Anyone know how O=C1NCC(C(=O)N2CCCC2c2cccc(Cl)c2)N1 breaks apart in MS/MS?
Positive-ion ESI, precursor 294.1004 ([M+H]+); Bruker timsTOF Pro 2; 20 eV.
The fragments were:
85.040=18 <C3H5N2O+>
165.047=33 <C10H10Cl+>
182.073=28 <C10H13ClN+>
221.083=9 <C12H14ClN2+>
265.074=100 <C13H14ClN2O2+>
294.101=25 <C14H17ClN3O2+>
